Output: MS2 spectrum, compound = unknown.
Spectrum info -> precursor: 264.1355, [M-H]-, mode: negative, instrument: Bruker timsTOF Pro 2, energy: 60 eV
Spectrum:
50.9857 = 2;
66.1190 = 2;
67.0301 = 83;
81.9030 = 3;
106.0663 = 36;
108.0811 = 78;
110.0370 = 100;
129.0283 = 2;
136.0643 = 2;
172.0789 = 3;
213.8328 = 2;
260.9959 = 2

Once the [M-H]- adduct is accounted for, M = 264.1355 + 1.0073 = 265.1428 Da.
Mass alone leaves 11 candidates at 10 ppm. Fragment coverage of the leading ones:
C13H19N3O3 +0.5 ppm, 95%
C8H20ClN7O +3.7 ppm, 85%
C10H20FN3O4 -3.8 ppm, 84%
C7H20N7O2P +4.4 ppm, 97%
C11H18F3N3O +9.7 ppm, 96%
Parsimony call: C13H19N3O3 (+0.5 ppm, RDBE 6) beats C7H20N7O2P, which covers the fragments equally but needs more heteroatom kinds.
Fragments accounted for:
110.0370 C4H4N3O-, loss of C9H14O2
106.0663 C7H8N-, loss of C6H10N2O3
67.0301 C3H3N2-, loss of C10H15NO3
Verdict: 3-[(1-cyclopentyl-1H-pyrazol-5-yl)formamido]-2-methylpropanoic acid, formula C13H19N3O3, SMILES CC(CNC(=O)c1ccnn1C1CCCC1)C(=O)O.
